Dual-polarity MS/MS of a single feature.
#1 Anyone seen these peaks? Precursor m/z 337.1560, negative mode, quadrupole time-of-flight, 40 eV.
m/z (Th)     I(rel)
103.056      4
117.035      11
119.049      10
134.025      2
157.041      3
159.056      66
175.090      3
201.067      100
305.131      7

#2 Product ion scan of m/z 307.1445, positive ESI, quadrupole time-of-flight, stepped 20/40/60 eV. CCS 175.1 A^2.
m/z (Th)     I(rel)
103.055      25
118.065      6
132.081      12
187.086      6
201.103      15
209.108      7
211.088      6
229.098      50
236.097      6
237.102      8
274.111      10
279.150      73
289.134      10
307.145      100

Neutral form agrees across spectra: 338.1633 from 337.1560 as [M-H]-, 338.1634 from 307.1445 as [M+H-CH3OH]+.
Q: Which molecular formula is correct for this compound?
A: C20H22N2O3
Q: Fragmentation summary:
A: from the [M-H]- precursor, 305.131 C19H17N2O2-, 201.067 C11H9N2O2-, 159.056 C9H7N2O-, 119.049 C8H7O-, 117.035 C8H5O-
Q: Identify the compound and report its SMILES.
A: COC(C)(C(=O)Nc1ccc2c(c1)CCCC(=O)N2)c1ccccc1
